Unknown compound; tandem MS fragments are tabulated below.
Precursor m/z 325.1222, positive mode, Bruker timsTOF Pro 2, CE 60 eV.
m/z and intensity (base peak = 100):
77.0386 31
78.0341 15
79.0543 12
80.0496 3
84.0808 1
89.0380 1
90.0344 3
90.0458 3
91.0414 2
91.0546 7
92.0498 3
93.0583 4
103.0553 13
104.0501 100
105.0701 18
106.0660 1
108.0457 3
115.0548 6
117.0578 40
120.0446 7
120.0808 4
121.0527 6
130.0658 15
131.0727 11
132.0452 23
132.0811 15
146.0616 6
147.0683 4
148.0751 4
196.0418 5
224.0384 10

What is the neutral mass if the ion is [M+H]+? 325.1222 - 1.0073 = 324.1149 Da.
formula_candidates=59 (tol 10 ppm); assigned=C15H20N2O4S; error=+1.7 ppm; rdbe=7
Which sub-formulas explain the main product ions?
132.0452 C8H6NO+, loss of C7H15NO3S
130.0658 C9H8N+, loss of C6H13NO4S
117.0578 C8H7N+, loss of C7H14NO4S
104.0501 C7H6N+, loss of C8H15NO4S
77.0386 C6H5+, loss of C9H16N2O4S; phenyl
Answer: 2-[3-(3-hydroxypiperidine-1-carbonyl)phenyl]-1lambda6,2-thiazolidine-1,1-dione; C15H20N2O4S; N1(c2cccc(C(=O)N3CCCC(O)C3)c2)CCCS1(=O)=O
